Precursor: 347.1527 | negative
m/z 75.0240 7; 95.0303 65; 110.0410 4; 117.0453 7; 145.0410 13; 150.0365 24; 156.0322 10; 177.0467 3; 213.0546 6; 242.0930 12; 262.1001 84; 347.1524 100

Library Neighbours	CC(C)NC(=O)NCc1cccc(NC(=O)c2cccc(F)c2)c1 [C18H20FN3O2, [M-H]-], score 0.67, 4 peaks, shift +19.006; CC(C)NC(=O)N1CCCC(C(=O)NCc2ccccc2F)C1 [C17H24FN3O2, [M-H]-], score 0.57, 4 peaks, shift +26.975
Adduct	[M-H]-
Neutral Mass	348.1598
Formula	C17H21FN4O3
Fragments	262.1001 C13H13FN3O2-; 242.0930 C13H12N3O2-; 177.0467 C9H6FN2O-; 156.0322 C9H4N2O-; 95.0303 C6H4F-; 75.0240 C6H3-
Smiles	C(=O)(CN(CC)C(=O)c1nn(-c2ccccc2F)cc1O)NC(C)C
Instrument	Bruker timsTOF Pro 2
Collision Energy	20/40/60 eV combined
Ccs	186.0
